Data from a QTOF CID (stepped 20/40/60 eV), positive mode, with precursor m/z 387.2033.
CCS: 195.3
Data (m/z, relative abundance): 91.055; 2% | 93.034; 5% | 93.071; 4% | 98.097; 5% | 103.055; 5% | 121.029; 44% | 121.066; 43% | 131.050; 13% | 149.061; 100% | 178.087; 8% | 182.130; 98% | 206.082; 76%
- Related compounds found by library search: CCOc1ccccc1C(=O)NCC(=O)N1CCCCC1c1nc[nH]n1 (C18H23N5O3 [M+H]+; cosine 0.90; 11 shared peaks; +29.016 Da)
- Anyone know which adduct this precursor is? [M+H]+
- Neutral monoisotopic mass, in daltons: 386.1954
- Formula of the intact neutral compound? C20H26N4O4
- What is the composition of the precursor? C20H27N4O4+
- Substructures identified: amide; benzene ring; piperidine
- Output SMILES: CCOc1ccccc1C(=O)NCC(=O)N1CCC(C)(c2nc(C)no2)CC1
